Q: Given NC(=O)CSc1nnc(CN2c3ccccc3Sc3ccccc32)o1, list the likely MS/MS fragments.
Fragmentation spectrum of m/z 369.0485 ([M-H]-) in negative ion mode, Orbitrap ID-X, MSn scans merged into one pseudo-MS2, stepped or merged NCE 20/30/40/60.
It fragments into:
Dominant: 130.0074 / 57.9753 / 128.9993 / 56.9800 / 56.0251 / 40.0064 / 68.0013 / 369.0459
Intermediate: 113.9889 / 171.0093 / 112.9806 / 88.9933 / 41.9979 / 114.9962 / 198.0370 / 55.0173
Minor: 59.9910
